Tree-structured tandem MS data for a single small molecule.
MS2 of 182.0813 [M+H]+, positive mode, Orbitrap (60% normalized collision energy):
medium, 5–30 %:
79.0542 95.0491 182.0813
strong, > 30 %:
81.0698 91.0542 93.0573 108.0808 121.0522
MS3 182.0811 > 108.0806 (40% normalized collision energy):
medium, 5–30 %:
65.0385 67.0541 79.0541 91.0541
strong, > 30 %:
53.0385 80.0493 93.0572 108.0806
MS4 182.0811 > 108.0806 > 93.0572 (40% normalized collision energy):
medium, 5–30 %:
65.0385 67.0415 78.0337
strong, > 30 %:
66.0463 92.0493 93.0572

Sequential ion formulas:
C9H12NO3+ -(C2H2O3)-> C7H10N+ -(CH3)-> C6H7N+
{"formula": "C9H11NO3", "smiles": "CC(C)c1ccc(C(=O)O)c(=O)[nH]1"}
